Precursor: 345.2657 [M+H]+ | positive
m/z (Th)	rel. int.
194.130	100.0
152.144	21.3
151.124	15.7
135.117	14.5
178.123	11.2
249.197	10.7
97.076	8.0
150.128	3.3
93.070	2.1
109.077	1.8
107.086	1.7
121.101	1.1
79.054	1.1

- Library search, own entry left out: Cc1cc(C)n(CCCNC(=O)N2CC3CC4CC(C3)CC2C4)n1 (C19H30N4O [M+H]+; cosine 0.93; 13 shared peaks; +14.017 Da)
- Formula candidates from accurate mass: C17H33FN4O2 (-1.0 ppm), C20H32N4O (+2.4 ppm), C18H37N2O2P (-2.4 ppm), C19H37ClN2O (-3.0 ppm), C13H29FN10 (+6.8 ppm); 10 CHNOPSFCl formulas within 10 ppm
- Which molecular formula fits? C20H32N4O
- Elemental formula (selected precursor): C20H33N4O+
- Assign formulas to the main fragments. 194.130 C10H16N3O+, 152.144 C10H18N+, 151.124 C9H15N2+
- Propose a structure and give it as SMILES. Cc1cc(C)n(CC(C)CNC(=O)N2CC3CC4CC(C3)CC2C4)n1
- Instrument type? Bruker timsTOF Pro 2
- Which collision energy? 40 eV
- CCS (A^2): 189.5
